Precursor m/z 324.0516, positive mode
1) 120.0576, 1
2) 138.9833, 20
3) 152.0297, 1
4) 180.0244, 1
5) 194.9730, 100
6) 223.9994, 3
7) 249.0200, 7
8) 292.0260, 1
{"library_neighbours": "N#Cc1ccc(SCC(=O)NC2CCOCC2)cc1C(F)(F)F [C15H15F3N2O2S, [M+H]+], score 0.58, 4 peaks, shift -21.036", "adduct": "[M+H]+", "formula": "C12H12F3NO4S", "fragments": "249.0200 C10H8F3O2S+, 223.9994 C7H5F3NO2S+, 194.9730 C6H2F3O2S+", "smiles": "COC(=O)C1(CNC(=O)c2ccc(SC(F)(F)F)o2)CC1", "instrument": "Bruker timsTOF Pro 2", "collision_energy": "40 eV", "ccs": "167.0"}
